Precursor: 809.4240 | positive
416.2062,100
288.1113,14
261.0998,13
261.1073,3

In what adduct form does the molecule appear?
[2M+Na]+
exact_mass_neutral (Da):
393.2165
What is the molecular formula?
C22H27N5O2
Assign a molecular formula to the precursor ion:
C44H54N10NaO4+
Label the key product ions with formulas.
416.2062 C22H27N5NaO2+, 261.0998 C15H14N2NaO+
Which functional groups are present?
amide; tertiary amine; benzene ring; pyridine
Proposed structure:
C(=O)(NC1(c2noc(CN(CC)CC)n2)CCCC1)c1ccc2ccccc2n1
Instrument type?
Bruker timsTOF Pro 2
Collision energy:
40 eV
Collision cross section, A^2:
266.1
